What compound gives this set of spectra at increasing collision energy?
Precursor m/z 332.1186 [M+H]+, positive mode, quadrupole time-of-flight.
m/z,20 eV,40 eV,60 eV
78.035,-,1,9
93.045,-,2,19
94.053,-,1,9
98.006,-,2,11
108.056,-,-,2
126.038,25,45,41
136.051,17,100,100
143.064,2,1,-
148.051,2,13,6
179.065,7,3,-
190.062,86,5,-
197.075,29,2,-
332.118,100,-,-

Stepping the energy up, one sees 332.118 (C15H18N5O2S+) lose its lead to 136.051 (C6H6N3O+).
1. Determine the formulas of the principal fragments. 197.075 C9H13N2OS+; 190.062 C9H8N3O2+; 148.051 C7H6N3O+; 136.051 C6H6N3O+; 126.038 C6H8NS+; 98.006 C4H4NS+
2. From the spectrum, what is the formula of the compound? C15H17N5O2S
3. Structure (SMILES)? O=C(CCn1nc2ccccn2c1=O)NCCCc1nccs1
